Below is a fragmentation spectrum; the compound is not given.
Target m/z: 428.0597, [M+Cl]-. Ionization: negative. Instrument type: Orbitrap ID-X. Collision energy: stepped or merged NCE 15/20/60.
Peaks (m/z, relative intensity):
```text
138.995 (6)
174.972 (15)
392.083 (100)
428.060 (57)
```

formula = C20H21Cl2NO3
smiles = O=C(NCC1(c2ccccc2)CCOCC1)C(O)c1cc(Cl)cc(Cl)c1
